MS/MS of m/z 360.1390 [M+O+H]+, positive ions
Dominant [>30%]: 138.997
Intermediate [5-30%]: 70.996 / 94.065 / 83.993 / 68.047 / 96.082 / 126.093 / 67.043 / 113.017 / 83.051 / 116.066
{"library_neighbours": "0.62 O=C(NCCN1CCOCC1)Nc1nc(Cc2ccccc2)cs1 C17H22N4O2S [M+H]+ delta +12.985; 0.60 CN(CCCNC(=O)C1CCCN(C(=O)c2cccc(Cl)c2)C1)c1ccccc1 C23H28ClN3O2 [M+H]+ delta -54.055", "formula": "C18H21N3O2S", "fragments": "138.997 C5H3N2OS+, 96.082 C6H10N+, 94.065 C6H8N+", "smiles": "COCC1=CCN(C(=O)Nc2nc(Cc3ccccc3)cs2)CC1", "instrument": "Bruker timsTOF Pro 2", "collision_energy": "60 eV", "ccs": "184.9"}
